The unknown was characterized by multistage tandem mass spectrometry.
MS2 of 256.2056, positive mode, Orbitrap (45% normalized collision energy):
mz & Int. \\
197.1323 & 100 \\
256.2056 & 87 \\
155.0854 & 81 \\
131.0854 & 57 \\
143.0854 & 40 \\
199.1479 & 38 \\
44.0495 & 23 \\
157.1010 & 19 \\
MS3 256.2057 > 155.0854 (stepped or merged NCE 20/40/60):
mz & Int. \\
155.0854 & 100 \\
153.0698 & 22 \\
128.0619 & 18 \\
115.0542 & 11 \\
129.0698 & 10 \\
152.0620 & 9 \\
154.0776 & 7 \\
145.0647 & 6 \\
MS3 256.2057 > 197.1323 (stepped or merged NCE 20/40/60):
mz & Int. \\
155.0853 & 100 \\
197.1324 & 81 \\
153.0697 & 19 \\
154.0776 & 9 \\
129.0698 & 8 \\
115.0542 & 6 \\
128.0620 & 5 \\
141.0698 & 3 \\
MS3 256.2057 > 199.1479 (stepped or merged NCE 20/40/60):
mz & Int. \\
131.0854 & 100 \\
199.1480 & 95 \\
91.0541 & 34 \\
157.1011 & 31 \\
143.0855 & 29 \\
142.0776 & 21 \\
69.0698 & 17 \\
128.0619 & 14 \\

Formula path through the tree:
C18H26N+ -(C6H15N)-> C12H11+
C18H26N+ -(C3H9N)-> C15H17+
C18H26N+ -(C3H7N)-> C15H19+
Q: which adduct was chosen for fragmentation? [M+H]+
Give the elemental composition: C18H25N
Any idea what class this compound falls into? Alkaloids and derivatives > Morphinans
Common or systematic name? N,3-Dimethylmorphinan
Which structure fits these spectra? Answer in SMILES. Cc1ccc2c(c1)C13CCCCC1C(C2)N(C)CC3
